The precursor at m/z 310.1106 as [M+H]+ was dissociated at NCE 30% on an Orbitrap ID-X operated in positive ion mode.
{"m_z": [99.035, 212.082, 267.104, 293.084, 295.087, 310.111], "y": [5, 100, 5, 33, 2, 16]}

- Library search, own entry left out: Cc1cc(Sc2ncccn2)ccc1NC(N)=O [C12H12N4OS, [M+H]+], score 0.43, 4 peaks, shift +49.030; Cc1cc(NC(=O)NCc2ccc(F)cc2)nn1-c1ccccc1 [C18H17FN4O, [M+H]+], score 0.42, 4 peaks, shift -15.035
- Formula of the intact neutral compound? C16H12FN5O
- Identify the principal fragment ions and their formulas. 293.084 C16H10FN4O+, 267.104 C15H12FN4+, 212.082 C12H10N3O+, 99.035 C4H4FN2+
- Can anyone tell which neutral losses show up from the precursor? H3N (ammonia) to 293.084, CHNO (isocyanic acid) to 267.104
- Annotated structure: CC1(c2ncncc2F)NC(=O)c2cc(-c3cn[nH]c3)ccc21
